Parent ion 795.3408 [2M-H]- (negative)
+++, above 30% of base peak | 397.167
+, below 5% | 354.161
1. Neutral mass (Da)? 398.1743
2. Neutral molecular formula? C24H22N4O2
3. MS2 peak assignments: 397.167 C24H21N4O2-, 354.161 C23H20N3O-
4. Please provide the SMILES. NC(=O)c1cc(C2CCCN(C(=O)c3ccc(C#Cc4ccccc4)cc3)C2)n[nH]1
5. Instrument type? Bruker timsTOF Pro 2
6. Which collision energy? stepped 20/40/60 eV
7. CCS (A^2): 281.6
